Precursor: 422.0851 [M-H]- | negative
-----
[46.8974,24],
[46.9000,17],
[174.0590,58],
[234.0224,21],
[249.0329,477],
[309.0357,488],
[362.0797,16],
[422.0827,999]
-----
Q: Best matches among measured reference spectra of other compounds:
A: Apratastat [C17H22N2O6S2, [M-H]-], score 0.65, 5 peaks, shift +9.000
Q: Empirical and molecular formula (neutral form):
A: C18H21N3O5S2
Q: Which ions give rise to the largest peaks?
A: 249.0329 C11H9N2O3S-, 174.0590 C7H12NO2S-
Q: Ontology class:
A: Organooxygen compounds / Ethers
Q: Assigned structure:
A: CC1(C)SCCN(S(=O)(=O)c2ccc(Oc3ccncc3)cc2)C1C(=O)NO
Q: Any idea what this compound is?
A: Prinomastat
Q: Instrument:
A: Orbitrap ID-X
Q: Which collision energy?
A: NCE 20
